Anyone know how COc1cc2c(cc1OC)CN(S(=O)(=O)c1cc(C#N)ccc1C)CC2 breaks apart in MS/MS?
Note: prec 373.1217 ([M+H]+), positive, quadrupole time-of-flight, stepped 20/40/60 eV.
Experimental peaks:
ABUNDANT (30-100%): [164.083; 192.102; 193.109]
LESS ABUNDANT (5-30%): [121.065; 146.060; 148.076; 149.060; 161.060; 161.083; 162.092; 176.079; 177.080; 178.087; 373.120]
LOW ABUNDANCE (0-5%): [91.054; 103.054; 105.070; 133.065; 147.067]
CCS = 189.6
